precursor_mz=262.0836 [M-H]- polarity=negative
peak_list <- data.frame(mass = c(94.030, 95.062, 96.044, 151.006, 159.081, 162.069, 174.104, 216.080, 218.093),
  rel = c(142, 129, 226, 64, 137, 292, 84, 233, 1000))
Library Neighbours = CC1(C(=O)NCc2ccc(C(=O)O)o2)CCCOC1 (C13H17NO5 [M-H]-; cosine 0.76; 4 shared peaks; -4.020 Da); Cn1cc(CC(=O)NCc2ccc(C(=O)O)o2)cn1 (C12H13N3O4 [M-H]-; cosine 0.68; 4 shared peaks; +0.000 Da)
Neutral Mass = 263.0906
Candidate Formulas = C12H19ClFNS (-0.8 ppm), C12H13N3O4 (+1.0 ppm), C7H16F3N3O2S (-2.5 ppm), C13H14FN3S (+6.2 ppm), C10H18FN3S2 (-6.6 ppm); 20 CHNOPSFCl formulas within 10 ppm
Formula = C12H13N3O4
Fragments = 218.093 C11H12N3O2-, 216.080 C11H10N3O2-, 174.104 C10H12N3-, 96.044 C5H6NO-, 95.062 C5H7N2-, 94.030 C5H4NO-
Groups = carboxylic acid, amide, furan, pyrazole
Smiles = Cc1cc(C(=O)NCc2ccc(C(=O)O)o2)nn1C
Instrument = Bruker timsTOF Pro 2
Collision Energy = stepped 20/40/60 eV
Ccs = 220.1
